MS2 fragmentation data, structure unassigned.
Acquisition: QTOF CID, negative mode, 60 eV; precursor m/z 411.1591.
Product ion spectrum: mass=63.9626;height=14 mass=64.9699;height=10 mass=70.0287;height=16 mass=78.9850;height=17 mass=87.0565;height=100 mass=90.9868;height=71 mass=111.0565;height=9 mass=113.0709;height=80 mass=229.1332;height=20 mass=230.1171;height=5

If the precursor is [M+HCOO]-, then M = 411.1591 - 44.9982 = 366.1609 Da.
Accurate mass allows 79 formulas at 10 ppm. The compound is C18H26N2O4S (-1.2 ppm, 7 rings plus double bonds).
Annotated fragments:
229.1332 C14H17N2O-, loss of C5H10O5S
113.0709 C5H9N2O-, loss of C14H18O5S
111.0565 C5H7N2O-, loss of C14H20O5S
90.9868 C2H3O2S-, loss of C17H24N2O4
87.0565 C3H7N2O-, loss of C16H20O5S
78.9850 CH3O2S-, loss of C18H24N2O4
70.0287 C3H4NO-, loss of C16H23NO5S
64.9699 HO2S-, loss of C19H26N2O4
63.9626 O2S-, loss of C19H27N2O4
Pretty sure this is 3-(2,4-dimethylphenyl)-N-[1-(1,1-dioxo-1lambda6-thiomorpholin-4-yl)-1-oxopropan-2-yl]propanamide, C18H26N2O4S, SMILES Cc1ccc(CCC(=O)NC(C)C(=O)N2CCS(=O)(=O)CC2)c(C)c1.
